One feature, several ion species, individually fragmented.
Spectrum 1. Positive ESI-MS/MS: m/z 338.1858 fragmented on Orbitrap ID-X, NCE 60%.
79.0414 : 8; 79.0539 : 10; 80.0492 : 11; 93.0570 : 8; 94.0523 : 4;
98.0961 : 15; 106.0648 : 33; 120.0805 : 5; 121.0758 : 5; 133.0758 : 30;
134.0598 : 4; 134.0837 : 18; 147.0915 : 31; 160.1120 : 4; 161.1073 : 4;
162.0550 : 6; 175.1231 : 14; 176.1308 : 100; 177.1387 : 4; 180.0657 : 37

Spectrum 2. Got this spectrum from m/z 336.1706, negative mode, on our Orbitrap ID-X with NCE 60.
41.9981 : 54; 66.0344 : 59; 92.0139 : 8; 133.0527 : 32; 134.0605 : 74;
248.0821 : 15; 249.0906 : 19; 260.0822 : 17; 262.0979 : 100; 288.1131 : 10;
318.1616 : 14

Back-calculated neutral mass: 337.1785 from 338.1858 as [M+H]+; 337.1779 from 336.1706 as [M-H]-.
Question: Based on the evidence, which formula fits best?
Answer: C20H23N3O2
Question: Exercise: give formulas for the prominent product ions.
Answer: from the [M+H]+ precursor, 176.1308 C11H16N2+; 147.0915 C9H11N2+; 134.0837 C8H10N2+; 133.0758 C8H9N2+; 106.0648 C7H8N+
Question: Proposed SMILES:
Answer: O=C(c1ccc(C2CC2)[nH]c1=O)N1CCCCCC1c1ccncc1
